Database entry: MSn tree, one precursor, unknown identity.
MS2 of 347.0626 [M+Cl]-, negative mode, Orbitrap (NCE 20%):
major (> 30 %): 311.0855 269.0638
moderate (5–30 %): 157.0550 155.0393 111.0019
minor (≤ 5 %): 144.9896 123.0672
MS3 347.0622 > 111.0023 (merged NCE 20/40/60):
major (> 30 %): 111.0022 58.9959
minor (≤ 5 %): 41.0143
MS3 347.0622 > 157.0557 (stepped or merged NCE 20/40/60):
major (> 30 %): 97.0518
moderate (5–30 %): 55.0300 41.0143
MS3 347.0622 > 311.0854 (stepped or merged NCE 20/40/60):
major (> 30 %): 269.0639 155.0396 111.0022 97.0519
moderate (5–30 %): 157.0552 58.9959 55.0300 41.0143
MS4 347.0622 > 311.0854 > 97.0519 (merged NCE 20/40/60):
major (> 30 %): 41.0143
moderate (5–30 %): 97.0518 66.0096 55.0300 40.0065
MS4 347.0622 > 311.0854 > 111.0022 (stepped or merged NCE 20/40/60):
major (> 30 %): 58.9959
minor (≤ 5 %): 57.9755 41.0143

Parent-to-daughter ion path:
C10H16ClN8S2- -(C6H13ClN6S)-> C4H3N2S-
C10H16ClN8S2- -(C5H7ClN4S)-> C5H9N4S-
C10H16ClN8S2- -(ClH)-> C10H15N8S2- -(C7H10N4S2)-> C3H5N4-
C10H16ClN8S2- -(ClH)-> C10H15N8S2- -(C6H12N6S)-> C4H3N2S-
{"formula": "C10H16N8S2", "class": "Organoheterocyclic compounds > Azoles > Thiazoles", "smiles": "CN=C(NC#N)NCCSCc1csc(N=C(N)N)n1", "name": "Tiotidine"}
